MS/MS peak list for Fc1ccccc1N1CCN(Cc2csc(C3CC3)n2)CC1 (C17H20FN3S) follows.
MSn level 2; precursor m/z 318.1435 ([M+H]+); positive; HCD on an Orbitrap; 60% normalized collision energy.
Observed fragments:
138.037:100 70.995:95 68.049:18 138.071:12 44.979:9 56.049:4 150.071:3 124.055:2 123.013:2 179.098:2
